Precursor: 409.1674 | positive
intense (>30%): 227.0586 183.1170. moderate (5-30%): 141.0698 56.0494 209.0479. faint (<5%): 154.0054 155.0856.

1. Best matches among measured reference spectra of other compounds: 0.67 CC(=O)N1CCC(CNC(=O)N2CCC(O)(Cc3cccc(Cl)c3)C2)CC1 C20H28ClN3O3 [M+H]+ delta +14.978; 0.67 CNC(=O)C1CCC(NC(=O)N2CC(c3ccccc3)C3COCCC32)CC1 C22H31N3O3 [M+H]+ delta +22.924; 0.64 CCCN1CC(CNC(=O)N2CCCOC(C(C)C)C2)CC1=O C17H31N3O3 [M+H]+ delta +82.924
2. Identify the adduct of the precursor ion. [M+H]+
3. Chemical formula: C24H25ClN2O2
4. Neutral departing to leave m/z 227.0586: C14H14
5. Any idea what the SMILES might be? CC(C)(Cc1ccc2ccccc2c1)NCC(O)COc1cccc(Cl)c1C#N
6. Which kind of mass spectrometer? Orbitrap ID-X
7. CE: NCE 30
